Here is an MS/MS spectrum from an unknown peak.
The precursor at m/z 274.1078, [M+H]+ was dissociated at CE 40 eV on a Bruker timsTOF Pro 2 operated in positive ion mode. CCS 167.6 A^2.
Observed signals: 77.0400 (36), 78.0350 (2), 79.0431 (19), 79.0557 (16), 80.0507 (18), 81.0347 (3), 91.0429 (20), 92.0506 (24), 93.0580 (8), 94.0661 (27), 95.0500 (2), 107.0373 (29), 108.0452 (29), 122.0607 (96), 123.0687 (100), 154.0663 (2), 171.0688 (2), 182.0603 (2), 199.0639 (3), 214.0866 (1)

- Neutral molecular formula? C15H15NO4
- 2D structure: COC(=O)c1ccc(OCc2cccc(OC)n2)cc1
- Name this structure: methyl 4-[(6-methoxypyridin-2-yl)methoxy]benzoate
